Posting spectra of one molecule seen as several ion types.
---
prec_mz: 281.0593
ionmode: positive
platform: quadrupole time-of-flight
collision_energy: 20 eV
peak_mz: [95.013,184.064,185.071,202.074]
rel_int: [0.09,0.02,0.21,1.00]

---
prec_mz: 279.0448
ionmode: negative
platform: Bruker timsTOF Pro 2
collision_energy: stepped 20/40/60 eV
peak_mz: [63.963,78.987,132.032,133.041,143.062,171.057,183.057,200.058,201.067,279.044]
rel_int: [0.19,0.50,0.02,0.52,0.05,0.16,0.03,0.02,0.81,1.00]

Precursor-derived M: 280.0520 from 281.0593 as [M+H]+; 280.0521 from 279.0448 as [M-H]-.
Formula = C12H12N2O4S
Fragments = from the [M+H]+ precursor, 202.074 C11H10N2O2+, 185.071 C11H9N2O+, 95.013 C5H3O2+
Smiles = o1cccc1C(=O)Nc1ccccc1NS(C)(=O)=O
Name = N-(2-methanesulfonamidophenyl)furan-2-carboxamide
